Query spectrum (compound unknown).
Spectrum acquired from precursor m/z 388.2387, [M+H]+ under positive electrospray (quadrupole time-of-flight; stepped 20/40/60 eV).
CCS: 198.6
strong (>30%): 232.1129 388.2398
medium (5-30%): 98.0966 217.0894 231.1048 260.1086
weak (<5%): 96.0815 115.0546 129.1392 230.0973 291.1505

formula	C25H29N3O
groups	amide; tertiary amine; benzene ring; pyridine; piperidine
smiles	Cc1nc2ccccc2c(-c2ccccc2)c1CC(=O)N(C)C1CCN(C)CC1
name	N-methyl-2-(2-methyl-4-phenylquinolin-3-yl)-N-(1-methylpiperidin-4-yl)acetamide
